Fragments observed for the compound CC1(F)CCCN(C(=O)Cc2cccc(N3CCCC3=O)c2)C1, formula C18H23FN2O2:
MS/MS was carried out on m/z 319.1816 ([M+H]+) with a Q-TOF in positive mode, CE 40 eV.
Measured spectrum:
30-100%: 98.0968 [C6H12N+] 174.0924 | 5-30%: 118.1036 [C6H13FN+] 146.0972 [C7H13FNO+] | 0-5%: 202.0871 [C12H12NO2+]
